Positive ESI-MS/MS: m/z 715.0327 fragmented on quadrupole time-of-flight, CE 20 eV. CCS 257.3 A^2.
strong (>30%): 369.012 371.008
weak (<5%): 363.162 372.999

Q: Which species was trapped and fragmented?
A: [2M+Na]+
Q: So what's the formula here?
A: C13H15ClN2O3S2
